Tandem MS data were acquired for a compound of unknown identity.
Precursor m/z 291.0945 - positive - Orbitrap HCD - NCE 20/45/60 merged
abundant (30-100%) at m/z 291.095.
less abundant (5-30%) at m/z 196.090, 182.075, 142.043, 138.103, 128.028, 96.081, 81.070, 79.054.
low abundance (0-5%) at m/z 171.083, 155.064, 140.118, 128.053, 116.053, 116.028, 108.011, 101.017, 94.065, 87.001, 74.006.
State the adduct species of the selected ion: [M+H]+. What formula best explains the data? C10H18N4O2S2. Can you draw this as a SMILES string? Cc1nsc(N2CCCCC2CNS(C)(=O)=O)n1.
